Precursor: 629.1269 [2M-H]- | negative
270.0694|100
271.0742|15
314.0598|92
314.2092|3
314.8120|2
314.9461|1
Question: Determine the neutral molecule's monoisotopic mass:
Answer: 315.0678
Question: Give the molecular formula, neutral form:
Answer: C15H13N3O3S
Question: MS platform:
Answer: Bruker timsTOF Pro 2
Question: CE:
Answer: 20 eV
Question: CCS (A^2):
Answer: 236.9
